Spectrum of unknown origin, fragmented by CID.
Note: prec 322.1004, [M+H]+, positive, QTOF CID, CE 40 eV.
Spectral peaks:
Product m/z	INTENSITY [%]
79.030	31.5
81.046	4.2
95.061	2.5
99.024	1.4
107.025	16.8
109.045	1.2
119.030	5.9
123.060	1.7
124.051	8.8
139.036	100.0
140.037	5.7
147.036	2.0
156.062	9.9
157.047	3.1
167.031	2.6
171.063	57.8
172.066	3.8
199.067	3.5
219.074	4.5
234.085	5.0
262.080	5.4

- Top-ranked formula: C15H13F2N3O3
- SMILES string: COC(=O)C(C)(NC(=O)c1cnccn1)c1cc(F)ccc1F
- Identify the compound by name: methyl 2-(2,5-difluorophenyl)-2-[(pyrazin-2-yl)formamido]propanoate
